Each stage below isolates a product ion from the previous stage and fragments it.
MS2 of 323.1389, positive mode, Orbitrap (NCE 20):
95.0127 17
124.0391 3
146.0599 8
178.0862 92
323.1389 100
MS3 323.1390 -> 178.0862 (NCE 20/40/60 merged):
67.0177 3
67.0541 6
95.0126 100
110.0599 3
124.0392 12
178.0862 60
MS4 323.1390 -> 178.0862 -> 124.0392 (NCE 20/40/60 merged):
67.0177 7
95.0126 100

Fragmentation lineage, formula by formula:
C19H19N2O3+ -(C9H7NO)-> C10H12NO2+ -(C4H6)-> C6H6NO2+
- PRECURSOR_TYPE: [M+H]+
- Anyone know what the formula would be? C19H18N2O3
- Can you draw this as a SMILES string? O=C(c1ccoc1)N1CCC(Oc2cccc3cccnc23)CC1
